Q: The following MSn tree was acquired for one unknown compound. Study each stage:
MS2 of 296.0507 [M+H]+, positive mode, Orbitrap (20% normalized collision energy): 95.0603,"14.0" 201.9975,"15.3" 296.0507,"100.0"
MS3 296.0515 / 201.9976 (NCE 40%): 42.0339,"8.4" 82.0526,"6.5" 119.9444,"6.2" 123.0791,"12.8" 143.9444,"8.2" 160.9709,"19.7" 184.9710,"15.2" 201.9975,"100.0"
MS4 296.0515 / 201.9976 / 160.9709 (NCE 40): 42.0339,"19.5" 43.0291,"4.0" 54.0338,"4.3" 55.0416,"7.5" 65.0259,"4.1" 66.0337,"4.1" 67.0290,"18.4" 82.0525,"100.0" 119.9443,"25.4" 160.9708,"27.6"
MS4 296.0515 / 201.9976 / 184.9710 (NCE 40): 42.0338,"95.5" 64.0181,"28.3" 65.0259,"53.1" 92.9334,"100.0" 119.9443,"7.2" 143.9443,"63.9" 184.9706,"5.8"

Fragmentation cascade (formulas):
C11H15BrN5+, minus C5H6N2 gives C6H9BrN3+, minus C2H3N gives C4H6BrN2+
C11H15BrN5+, minus C5H6N2 gives C6H9BrN3+, minus H3N gives C6H6BrN2+
1. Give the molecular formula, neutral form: C11H14BrN5
2. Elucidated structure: C(Cc1ccn[nH]1)Nc1nc(C)nc(C)c1Br
